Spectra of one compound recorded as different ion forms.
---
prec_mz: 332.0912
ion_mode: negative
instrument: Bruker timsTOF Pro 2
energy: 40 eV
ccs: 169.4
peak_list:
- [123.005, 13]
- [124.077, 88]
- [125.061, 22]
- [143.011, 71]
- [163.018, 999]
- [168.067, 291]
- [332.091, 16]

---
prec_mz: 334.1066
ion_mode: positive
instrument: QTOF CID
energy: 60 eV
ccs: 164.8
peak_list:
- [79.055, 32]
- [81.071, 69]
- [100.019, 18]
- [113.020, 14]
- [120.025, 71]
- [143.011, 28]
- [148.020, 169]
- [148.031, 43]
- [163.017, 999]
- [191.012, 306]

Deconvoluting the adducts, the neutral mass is 333.0985 from 332.0912 as [M-H]-, 333.0993 from 334.1066 as [M+H]+.
1. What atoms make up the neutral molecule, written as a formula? C15H15F4NO3
2. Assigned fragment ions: from the [M+H]+ precursor, 163.017 C7H3F4+; 120.025 C7H3FN+; 81.071 C6H9+
3. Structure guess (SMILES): OC(=O)C1CCC(NC(=O)c2ccc(F)cc2C(F)(F)F)CC1
4. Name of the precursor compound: 4-[4-fluoro-2-(trifluoromethyl)benzamido]cyclohexane-1-carboxylic acid
